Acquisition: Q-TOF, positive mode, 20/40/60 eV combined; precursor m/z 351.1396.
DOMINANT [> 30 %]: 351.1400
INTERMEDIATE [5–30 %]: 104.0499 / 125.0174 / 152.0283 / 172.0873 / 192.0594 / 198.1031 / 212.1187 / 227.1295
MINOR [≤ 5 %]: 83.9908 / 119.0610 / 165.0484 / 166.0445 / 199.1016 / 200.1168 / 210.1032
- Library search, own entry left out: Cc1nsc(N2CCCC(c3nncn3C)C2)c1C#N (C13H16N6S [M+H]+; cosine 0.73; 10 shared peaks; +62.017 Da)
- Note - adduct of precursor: [M+H]+
- Best-fit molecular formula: C18H18N6S
- In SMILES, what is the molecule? Cc1nsc(N2CCCC(c3n[nH]c(-c4ccccc4)n3)C2)c1C#N
